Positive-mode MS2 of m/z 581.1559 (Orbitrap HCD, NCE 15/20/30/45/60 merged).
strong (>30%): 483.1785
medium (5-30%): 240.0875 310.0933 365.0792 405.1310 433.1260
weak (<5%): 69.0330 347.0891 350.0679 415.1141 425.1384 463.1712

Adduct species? [M+H]+. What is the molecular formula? C23H26FN6O9P. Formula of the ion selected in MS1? C23H27FN6O9P+. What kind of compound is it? Aniline and substituted anilines. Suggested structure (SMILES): COc1cc(Nc2ncc(F)c(Nc3ccc4c(n3)N(COP(=O)(O)O)C(=O)C(C)(C)O4)n2)cc(OC)c1OC. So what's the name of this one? Fostamatinib.
